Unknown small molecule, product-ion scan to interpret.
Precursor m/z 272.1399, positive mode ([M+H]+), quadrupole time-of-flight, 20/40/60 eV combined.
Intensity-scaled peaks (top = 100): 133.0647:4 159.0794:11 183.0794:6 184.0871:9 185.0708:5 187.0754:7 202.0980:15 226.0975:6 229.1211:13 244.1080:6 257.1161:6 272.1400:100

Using [M+H]+, the arithmetic 272.1399 - 1.0073 gives 271.1326 Da for M.
Filtering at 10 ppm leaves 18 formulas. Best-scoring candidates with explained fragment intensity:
C7H19ClFN7O +1.0 ppm, 71%
C15H17N3O2 +2.0 ppm, 100%
C10H18ClN7 +5.2 ppm, 71%
C10H17F4N3O +6.8 ppm, 68%
C8H14FN9O +7.7 ppm, 78%
The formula C15H17N3O2 best accounts for the observed fragments, at +2.0 ppm and RDBE 9.
Major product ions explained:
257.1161 C14H15N3O2+, loss of a methyl radical (CH3)
244.1080 C13H14N3O2+, loss of ethylene (C2H4)
226.0975 C13H12N3O+, loss of C2H6O
202.0980 C11H12N3O+, loss of C4H6O
184.0871 C11H10N3+, loss of C4H8O2
Annotation: COc1ccc(-c2ccnc(NC3CCOC3)n2)cc1, C15H17N3O2
Stereo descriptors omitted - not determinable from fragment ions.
